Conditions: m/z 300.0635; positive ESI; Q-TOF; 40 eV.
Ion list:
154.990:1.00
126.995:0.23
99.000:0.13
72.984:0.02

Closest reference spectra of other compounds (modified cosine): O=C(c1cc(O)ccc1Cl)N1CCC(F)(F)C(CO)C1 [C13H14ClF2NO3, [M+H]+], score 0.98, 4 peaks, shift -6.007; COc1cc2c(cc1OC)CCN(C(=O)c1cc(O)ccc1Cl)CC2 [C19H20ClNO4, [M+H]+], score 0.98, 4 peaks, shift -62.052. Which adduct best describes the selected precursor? [M+H]+. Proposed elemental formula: C13H14ClNO5. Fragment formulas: 154.990 C7H4ClO2+, 126.995 C6H4ClO+, 99.000 C5H4Cl+. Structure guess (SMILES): O=C(O)CC1CN(C(=O)c2cc(O)ccc2Cl)CCO1. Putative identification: 2-[4-(2-chloro-5-hydroxybenzoyl)morpholin-2-yl]acetic acid.
